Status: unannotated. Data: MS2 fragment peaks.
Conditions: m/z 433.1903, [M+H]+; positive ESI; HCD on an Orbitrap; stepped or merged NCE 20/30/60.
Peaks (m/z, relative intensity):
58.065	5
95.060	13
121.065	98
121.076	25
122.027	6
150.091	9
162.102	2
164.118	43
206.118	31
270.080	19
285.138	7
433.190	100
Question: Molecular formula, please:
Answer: C21H28N4O4S
Question: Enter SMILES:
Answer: c1cc(CC(=O)NCCCS(=O)(=O)N2CCN(c3ccccn3)CC2)ccc1OC
